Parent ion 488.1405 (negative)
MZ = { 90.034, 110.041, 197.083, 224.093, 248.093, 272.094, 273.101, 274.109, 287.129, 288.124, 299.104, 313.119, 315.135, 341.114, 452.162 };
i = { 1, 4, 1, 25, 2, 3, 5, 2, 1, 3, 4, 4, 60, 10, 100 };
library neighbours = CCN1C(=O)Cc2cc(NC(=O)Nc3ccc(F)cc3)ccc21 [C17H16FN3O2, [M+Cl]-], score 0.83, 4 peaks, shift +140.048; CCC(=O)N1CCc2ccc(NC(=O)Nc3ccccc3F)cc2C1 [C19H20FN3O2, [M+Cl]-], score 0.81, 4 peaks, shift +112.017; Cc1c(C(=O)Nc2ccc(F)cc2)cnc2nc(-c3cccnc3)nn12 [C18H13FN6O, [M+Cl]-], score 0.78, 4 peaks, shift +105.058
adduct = [M+Cl]-
neutral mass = 453.1713
formula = C25H20FN7O
smiles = Cn1cc(-c2ccc3c(Nc4cccc(NC(=O)Nc5cccc(F)c5)c4)ncnc3c2)cn1
name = SP-96
instrument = Orbitrap ID-X, MSn scans merged into one pseudo-MS2
collision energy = stepped or merged NCE 15/20/40/60
